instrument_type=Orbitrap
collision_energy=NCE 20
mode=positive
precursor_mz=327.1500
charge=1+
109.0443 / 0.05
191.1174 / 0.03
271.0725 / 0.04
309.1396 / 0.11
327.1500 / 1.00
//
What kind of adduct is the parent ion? [M+H]+
Formula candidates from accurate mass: C19H19FN2O2 (-1.0 ppm), C14H20ClFN6 (+1.6 ppm), C14H22F4N2S (-3.9 ppm); 23 CHNOPSFCl formulas within 5 ppm
Candidate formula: C19H19FN2O2
Losses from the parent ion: H2O (water) to 309.1396
Identify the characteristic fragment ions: 109.0443 = fluorobenzyl
Candidate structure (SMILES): Cc1ccc(NC(=O)Cc2ccc(F)cc2)cc1N1CCCC1=O
Library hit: 2-(4-fluorophenyl)-N-[4-methyl-3-(2-oxopyrrolidin-1-yl)phenyl]acetamide
